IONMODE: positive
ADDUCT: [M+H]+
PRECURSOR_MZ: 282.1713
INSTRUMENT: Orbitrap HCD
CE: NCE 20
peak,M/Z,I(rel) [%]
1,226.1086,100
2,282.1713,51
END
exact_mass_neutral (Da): 281.1640
Candidate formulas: C16H19N5 (-0.1 ppm), C12H24FNO5 (+0.6 ppm), C13H28FNS2 (-2.5 ppm), C13H20FN5O (-4.1 ppm), C15H23NO4 (+4.7 ppm); 6 CHNOPSFCl formulas within 5 ppm
Elemental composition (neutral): C16H19N5
What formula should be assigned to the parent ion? C16H20N5+
Compound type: Azoles / Pyrazoles
Substructure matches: benzene ring; pyrazole; pyrimidine
Which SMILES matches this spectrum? CC(C)(C)n1nc(-c2ccc(C)cc2)c2c(N)ncnc21
